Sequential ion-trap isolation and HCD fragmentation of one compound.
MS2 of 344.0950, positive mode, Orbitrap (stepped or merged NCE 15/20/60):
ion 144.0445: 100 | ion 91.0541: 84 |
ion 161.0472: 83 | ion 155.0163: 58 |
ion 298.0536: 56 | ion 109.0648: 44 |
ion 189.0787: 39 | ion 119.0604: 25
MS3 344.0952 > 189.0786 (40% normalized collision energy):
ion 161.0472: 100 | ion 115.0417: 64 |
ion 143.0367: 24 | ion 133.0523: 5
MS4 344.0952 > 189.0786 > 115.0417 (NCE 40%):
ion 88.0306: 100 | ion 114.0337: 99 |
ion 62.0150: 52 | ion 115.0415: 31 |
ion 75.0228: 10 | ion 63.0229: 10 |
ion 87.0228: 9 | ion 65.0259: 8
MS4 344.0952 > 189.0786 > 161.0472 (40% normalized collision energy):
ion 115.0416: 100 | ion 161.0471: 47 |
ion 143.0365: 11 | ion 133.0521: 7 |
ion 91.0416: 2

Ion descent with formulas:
C18H18NO4S+ -(C7H7O2S)-> C11H11NO2+ -(C3H6O2)-> C8H5N+
C18H18NO4S+ -(C7H7O2S)-> C11H11NO2+ -(C2H4)-> C9H7NO2+
ADDUCT	[M+H]+
FORMULA	C18H17NO4S
SMILES	CCOC(=O)c1cc2ccccc2n1S(=O)(=O)c1ccc(C)cc1
NAME	NOD-IN-1
